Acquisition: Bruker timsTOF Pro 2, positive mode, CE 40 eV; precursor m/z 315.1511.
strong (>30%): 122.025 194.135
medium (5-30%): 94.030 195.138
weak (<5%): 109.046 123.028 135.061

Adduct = [M+H]+
Formula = C18H19FN2O2
Smiles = C1(Cc2ccc(F)cc2)CCN(C(=O)c2ccc[nH]c2=O)CC1
